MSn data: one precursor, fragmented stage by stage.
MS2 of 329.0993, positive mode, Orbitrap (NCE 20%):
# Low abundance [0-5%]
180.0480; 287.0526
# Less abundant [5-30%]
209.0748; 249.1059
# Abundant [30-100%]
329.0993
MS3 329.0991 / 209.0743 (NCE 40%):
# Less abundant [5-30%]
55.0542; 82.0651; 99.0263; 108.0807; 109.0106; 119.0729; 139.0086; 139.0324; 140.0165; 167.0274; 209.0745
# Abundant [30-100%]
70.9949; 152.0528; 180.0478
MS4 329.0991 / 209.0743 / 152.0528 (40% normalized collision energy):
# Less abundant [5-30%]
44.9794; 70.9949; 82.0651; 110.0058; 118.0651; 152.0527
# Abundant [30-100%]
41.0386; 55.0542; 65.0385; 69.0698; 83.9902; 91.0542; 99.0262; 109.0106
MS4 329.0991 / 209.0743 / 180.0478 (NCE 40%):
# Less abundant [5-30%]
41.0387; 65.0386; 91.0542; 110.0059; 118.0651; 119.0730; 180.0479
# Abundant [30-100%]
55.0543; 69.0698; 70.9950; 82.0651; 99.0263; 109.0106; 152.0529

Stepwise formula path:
C14H21N2O3S2+, minus C4H8O2S gives C10H13N2OS+, minus C2H3NO gives C8H10NS+
C14H21N2O3S2+, minus C4H8O2S gives C10H13N2OS+, minus CH3N gives C9H10NOS+
Adduct: [M+H]+. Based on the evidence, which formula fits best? C14H20N2O3S2. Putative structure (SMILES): s1c(CC2CC2)nc(C)c1C(=O)N1CCC(S(C)(=O)=O)C1.
